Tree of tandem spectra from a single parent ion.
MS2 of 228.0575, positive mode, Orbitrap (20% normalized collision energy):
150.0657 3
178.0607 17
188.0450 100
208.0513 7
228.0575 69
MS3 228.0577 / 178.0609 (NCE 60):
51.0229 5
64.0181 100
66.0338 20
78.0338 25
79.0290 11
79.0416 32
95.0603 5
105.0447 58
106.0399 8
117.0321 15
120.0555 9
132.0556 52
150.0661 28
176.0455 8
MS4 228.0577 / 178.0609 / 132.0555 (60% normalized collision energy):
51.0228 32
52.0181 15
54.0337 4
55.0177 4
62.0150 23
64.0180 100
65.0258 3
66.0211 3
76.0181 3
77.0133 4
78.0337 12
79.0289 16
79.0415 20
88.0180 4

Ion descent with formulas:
C9H8F2N3O2+, minus CF2 gives C8H8N3O2+, minus CH2O2 gives C7H6N3+
Question: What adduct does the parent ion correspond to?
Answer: [M+H]+
Question: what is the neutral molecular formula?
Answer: C9H7F2N3O2
Question: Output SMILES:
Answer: Cn1ncc2nc(C(F)F)c(C(=O)O)cc21
